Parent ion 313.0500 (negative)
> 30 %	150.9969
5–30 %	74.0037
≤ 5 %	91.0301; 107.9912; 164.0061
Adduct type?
[M-H]-
Computed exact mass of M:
314.0586
Possible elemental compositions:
C10H14ClF3N4S (-2.2 ppm), C13H10N6O2S (-4.2 ppm), C13H7F5N4 (-5.8 ppm), C12H14F4O3S (-8.6 ppm), C11H17Cl2FN2O3 (-8.8 ppm); 84 CHNOPSFCl formulas within 10 ppm
Chemical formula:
C13H10N6O2S
Structure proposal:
O=c1c2ccsc2ncn1Cc1nc(Cn2cccn2)no1
Which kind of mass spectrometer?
Bruker timsTOF Pro 2
Which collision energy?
60 eV
CCS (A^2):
171.4
